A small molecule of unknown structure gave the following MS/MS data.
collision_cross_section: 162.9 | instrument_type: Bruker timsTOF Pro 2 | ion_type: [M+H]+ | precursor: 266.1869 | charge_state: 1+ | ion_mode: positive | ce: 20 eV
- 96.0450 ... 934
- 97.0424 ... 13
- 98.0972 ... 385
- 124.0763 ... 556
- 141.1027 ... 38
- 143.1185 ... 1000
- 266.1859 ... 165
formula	C14H23N3O2
smiles	C1CCC(C)(C(N)=O)N(Cc2c(CC)noc2C)C1
